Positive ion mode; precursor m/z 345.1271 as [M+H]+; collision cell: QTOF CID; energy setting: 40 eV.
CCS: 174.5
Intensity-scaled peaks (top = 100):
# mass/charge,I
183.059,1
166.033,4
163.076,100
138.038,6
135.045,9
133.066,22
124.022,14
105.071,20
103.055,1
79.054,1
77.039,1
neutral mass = 344.1195
formula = C18H20N2O3S
smiles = CC(C)(NC(=O)CSCc1ccccn1)c1ccc2c(c1)OCO2
